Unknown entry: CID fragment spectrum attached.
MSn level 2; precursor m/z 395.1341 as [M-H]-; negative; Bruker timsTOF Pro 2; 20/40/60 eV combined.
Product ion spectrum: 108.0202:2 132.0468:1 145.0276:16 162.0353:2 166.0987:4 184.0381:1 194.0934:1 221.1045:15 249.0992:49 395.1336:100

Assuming [M-H]-, what neutral mass results? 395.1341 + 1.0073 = 396.1414 Da.
Taking C18H19F3N4O3 from the 142 candidates at 10 ppm (+1.1 ppm error, RDBE 10).
Major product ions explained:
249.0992 C11H13N4O3-, loss of C7H5F3
221.1045 C10H13N4O2-, loss of C8H5F3O
166.0987 C8H12N3O-, loss of C10H6F3NO2
145.0276 C7H4F3-, loss of C11H14N4O3
Confirmed: O=C(CNC(=O)c1ccccc1C(F)(F)F)Nc1cnn(CC2CCCO2)c1 (C18H19F3N4O3).
